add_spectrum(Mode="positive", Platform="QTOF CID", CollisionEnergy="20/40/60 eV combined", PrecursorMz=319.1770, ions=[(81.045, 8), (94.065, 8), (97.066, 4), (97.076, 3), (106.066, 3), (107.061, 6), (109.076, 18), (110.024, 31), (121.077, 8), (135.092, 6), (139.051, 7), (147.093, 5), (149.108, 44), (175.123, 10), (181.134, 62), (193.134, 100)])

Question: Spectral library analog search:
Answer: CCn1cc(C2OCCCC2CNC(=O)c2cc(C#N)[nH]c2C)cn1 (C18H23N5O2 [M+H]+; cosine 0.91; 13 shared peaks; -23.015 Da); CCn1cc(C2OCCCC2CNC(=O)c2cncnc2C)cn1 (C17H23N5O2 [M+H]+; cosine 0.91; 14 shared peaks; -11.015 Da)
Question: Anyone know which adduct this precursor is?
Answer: [M+H]+
Question: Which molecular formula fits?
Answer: C16H22N4O3
Question: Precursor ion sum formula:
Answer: C16H23N4O3+
Question: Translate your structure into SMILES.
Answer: CCn1cc(C2OCCCC2CNC(=O)c2ncoc2C)cn1
